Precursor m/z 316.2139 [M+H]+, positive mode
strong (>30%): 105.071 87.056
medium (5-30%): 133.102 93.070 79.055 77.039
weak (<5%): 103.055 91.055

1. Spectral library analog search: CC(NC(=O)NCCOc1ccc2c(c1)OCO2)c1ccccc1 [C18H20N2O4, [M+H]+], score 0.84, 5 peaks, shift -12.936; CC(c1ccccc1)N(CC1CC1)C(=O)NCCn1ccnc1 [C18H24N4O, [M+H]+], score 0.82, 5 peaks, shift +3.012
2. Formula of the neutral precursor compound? C17H25N5O
3. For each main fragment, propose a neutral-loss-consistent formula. 133.102 C10H13+, 93.070 C7H9+, 87.056 C3H7N2O+, 79.055 C6H7+, 77.039 C6H5+
4. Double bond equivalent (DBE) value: 8
5. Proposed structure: CCc1nncn1CCNC(=O)NC(C)(C)c1cccc(C)c1
6. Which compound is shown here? 3-[2-(3-ethyl-4H-1,2,4-triazol-4-yl)ethyl]-1-[2-(3-methylphenyl)propan-2-yl]urea
7. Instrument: Bruker timsTOF Pro 2
8. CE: 60 eV
9. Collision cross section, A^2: 173.4
